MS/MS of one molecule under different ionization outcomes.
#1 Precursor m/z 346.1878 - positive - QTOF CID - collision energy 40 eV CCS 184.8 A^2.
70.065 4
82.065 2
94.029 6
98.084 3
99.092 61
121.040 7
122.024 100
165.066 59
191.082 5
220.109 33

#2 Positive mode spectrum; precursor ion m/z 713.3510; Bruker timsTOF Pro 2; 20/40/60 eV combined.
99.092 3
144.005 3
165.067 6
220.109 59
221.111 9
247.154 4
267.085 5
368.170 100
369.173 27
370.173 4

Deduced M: 345.1805 from 346.1878 as [M+H]+; 345.1809 from 713.3510 as [2M+Na]+.
Q: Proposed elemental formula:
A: C17H23N5O3
Q: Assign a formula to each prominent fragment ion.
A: from the [M+H]+ precursor, 220.109 C11H14N3O2+; 165.066 C8H9N2O2+; 122.024 C6H4NO2+; 121.040 C6H5N2O+; 99.092 C5H11N2+
Q: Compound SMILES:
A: CC(C)(C)c1nc(CN2CCN(C(=O)c3cccnc3O)CC2)no1
Q: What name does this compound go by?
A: 3-{4-[(5-tert-butyl-1,2,4-oxadiazol-3-yl)methyl]piperazine-1-carbonyl}pyridin-2-ol
